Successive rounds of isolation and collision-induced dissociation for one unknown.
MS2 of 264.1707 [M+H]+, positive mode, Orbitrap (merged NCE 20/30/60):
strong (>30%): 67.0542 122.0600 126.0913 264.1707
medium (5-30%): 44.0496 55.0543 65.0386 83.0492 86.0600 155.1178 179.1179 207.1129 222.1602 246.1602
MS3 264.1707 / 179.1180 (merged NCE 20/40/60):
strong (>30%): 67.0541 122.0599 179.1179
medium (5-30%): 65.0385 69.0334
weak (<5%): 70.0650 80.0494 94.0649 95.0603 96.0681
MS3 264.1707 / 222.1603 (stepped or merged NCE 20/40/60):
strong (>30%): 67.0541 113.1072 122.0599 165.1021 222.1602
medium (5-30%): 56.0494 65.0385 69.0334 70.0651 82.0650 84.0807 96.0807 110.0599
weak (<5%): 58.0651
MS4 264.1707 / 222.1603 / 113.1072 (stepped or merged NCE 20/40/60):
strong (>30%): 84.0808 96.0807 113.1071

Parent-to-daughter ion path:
C14H22N3O2+, minus C4H7NO gives C10H15N2O+
C14H22N3O2+, minus C2H2O gives C12H20N3O+, minus C6H7NO gives C6H13N2+
1. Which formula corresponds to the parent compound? C14H21N3O2
2. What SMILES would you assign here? n1cc(C2CC2)oc1CN1CCNC(=O)CC1(C)C
